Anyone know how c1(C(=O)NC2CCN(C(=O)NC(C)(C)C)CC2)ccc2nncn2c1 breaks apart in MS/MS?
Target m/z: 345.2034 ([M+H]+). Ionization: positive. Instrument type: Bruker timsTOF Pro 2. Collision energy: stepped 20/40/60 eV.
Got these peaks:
+++ (30-100%): 146.036 [C7H4N3O+], 163.062 [C7H7N4O+], 246.135 [C12H16N5O+], 289.141 [C13H17N6O2+], 345.204 [C17H25N6O2+]
++ (5-30%): 82.065 [C5H8N+], 84.081 [C5H10N+], 118.041 [C6H4N3+], 119.025, 120.056 [C6H6N3+], 148.051 [C7H6N3O+], 229.109 [C12H13N4O+], 272.114 [C13H14N5O2+]
+ (0-5%): 93.045 [C5H5N2+], 108.056, 165.077, 201.077 [C10H9N4O+]
